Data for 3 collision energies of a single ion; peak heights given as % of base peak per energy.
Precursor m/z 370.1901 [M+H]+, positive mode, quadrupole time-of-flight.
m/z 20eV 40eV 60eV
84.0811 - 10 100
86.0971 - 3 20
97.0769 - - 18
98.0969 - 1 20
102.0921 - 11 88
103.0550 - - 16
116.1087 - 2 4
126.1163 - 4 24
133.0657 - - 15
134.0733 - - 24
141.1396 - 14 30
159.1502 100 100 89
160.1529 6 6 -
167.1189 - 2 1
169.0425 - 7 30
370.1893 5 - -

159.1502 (C8H19N2O+) rules the low-energy spectrum, and 84.0811 (C5H10N+) rules the high-energy one.
Formula: C18H28ClN3O3
Name: N-[2-(2-chloro-4-methoxyphenyl)ethyl]-4-(2-hydroxypropyl)-3-methylpiperazine-1-carboxamide
Smiles: COc1ccc(CCNC(=O)N2CCN(CC(C)O)C(C)C2)c(Cl)c1
